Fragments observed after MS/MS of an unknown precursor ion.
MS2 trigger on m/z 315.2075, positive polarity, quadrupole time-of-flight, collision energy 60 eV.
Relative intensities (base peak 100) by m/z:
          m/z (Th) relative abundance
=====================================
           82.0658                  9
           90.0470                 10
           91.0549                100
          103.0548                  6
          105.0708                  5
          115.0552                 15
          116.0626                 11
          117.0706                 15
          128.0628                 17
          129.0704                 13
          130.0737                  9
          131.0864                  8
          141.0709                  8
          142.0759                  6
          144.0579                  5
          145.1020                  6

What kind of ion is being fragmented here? [M+H]+. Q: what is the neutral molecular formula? C19H26N2O2. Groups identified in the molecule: amide; tertiary amine; benzene ring; morpholine; pyrrolidine. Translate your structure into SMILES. O=C(c1ccc(CN2CCCC2)cc1)N1CCOCC1C1CC1.
